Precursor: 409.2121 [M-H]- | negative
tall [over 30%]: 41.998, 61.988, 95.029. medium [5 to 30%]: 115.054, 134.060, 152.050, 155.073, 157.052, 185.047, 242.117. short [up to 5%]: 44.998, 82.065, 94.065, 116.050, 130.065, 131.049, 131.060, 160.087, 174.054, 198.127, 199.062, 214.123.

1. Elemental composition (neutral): C24H30N2O4
2. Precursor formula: C24H29N2O4-
3. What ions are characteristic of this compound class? 41.998 = cyanate
4. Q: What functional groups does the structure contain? ester; amide; methoxy; benzene ring
5. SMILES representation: c1ccccc1CC(NC(=O)c1ccc(C)cc1)C(=O)NC(CC(C)C)C(=O)OC
6. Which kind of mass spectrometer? Orbitrap ID-X
7. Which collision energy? NCE 60
